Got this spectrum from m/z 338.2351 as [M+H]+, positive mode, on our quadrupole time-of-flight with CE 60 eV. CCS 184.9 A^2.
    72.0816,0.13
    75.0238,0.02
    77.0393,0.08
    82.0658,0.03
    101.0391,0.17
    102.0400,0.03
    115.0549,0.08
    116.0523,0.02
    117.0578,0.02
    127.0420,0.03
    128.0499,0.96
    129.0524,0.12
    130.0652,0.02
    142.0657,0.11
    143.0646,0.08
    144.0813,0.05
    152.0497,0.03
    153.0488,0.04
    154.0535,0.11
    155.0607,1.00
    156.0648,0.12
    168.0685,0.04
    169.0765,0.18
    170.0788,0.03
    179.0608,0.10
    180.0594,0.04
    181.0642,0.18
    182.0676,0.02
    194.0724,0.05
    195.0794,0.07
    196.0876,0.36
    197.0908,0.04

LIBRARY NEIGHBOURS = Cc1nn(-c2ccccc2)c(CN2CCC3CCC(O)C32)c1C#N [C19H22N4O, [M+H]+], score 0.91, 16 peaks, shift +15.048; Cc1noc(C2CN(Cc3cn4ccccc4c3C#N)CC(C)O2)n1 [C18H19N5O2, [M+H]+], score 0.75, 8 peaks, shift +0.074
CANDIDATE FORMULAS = C16H35NO4S (-2.5 ppm), C20H27N5 (+3.5 ppm), C17H33F2NOS (+8.1 ppm), C14H32FN5OS (-9.9 ppm), C14H32ClN5O2 (+10.0 ppm); 16 CHNOPSFCl formulas within 10 ppm
FORMULA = C20H27N5
PRECURSOR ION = C20H28N5+
FRAGMENTS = 196.0876 C12H10N3+, 181.0642 C11H7N3+, 169.0765 C11H9N2+, 155.0607 C10H7N2+, 72.0816 C4H10N+
RDBE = 10
GROUPS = tertiary amine, nitrile, benzene ring, pyrrolidine, pyrazole
SMILES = CCN(C)CC1CCN(Cc2c(C#N)c(C)nn2-c2ccccc2)C1
